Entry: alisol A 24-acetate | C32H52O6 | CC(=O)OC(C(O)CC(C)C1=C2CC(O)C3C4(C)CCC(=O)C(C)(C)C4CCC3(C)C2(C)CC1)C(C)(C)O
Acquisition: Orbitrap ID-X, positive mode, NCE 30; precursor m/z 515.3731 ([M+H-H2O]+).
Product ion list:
95.0853 (38, C7H11+), 97.0646 (75, C6H9O+), 107.0852 (39, C8H11+), 109.1010 (44, C8H13+), 115.0751 (41, C6H11O2+), 121.1009 (70, C9H13+), 133.1010 (75, C10H13+), 135.1166 (36, C10H15+), 145.1012 (38, C11H13+), 147.1168 (68, C11H15+), 151.1116 (100, C10H15O+), 159.1167 (51, C12H15+), 161.1325 (38, C12H17+), 177.1275 (41, C12H17O+), 189.1639 (39, C14H21+), 201.1637 (58, C15H21+), 205.1590 (48, C14H21O+), 207.1747 (42, C14H23O+), 219.1747 (81, C15H23O+), 339.2692 (51, C24H35O+)
